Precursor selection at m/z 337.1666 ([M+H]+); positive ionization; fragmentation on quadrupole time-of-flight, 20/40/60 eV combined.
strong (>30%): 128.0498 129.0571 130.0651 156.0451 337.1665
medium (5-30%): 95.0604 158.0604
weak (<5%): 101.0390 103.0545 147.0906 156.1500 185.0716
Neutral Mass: 336.1586
Fragments: 158.0604 C10H8NO+; 156.0451 C10H6NO+; 130.0651 C9H8N+; 129.0571 C9H7N+; 128.0498 C9H6N+; 95.0604 C5H7N2+
Formula: C19H20N4O2
Groups: amide; alcohol; benzene ring; pyridine; pyrrolidine; pyrazole
Smiles: Cn1cc(C2CN(C(=O)c3ccc4ncccc4c3)CC2CO)cn1
